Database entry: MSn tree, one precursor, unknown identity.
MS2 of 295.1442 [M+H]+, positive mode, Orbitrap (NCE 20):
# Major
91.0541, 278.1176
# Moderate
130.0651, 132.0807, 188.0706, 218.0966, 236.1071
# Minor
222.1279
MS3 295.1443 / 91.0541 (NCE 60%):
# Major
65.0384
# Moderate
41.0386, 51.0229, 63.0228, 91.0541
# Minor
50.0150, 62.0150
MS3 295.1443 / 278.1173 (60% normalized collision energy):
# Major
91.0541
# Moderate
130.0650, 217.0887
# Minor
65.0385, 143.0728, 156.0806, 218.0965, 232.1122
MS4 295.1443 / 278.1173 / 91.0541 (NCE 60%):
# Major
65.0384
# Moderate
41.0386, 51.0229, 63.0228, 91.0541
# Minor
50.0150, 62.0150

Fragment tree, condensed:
C18H19N2O2+, minus C11H12N2O2 gives C7H7+
C18H19N2O2+, minus H3N gives C18H16NO2+, minus C11H9NO2 gives C7H7+
{"formula": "C18H18N2O2", "smiles": "NC(Cc1c[nH]c2ccccc12)C(=O)OCc1ccccc1", "name": "L-Tryptophan benzyl ester"}
